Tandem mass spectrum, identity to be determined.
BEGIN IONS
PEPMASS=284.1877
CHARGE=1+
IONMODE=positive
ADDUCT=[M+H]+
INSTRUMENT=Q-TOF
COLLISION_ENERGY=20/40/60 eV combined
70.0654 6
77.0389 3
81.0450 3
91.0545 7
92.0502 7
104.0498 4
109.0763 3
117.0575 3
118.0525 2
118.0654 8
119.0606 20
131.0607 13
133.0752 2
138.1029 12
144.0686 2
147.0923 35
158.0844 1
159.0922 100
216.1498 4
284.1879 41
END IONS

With [M+H]+ as the ion type, we get M = 284.1877 - 1.0073 = 283.1804.
For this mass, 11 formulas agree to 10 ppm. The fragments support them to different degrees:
C13H22FN5O -1.5 ppm, 46%
C16H21N5 +2.6 ppm, 96%
C15H26ClN3 -3.9 ppm, 15%
C13H25N5S -9.3 ppm, 45%
Highest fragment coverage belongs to C16H21N5, which deviates by +2.6 ppm and has RDBE 9.
Identify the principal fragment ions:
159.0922 C10H11N2+, loss of C6H11N3
147.0923 C9H11N2+, loss of C7H11N3
138.1029 C7H12N3+, loss of C9H10N2
131.0607 C8H7N2+, loss of C8H15N3
119.0606 C7H7N2+, loss of C9H15N3
Suggested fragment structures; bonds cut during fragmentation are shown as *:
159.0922 *Cc1nc2ccccc2n1CC
147.0923 *c1nc2ccccc2n1CC
138.1029 *CNC(C)Cn1cccn1
119.0606 *c1nc2ccccc2n1*
All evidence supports C16H21N5 with the connectivity CCn1c(CNC(C)Cn2cccn2)nc2ccccc21.
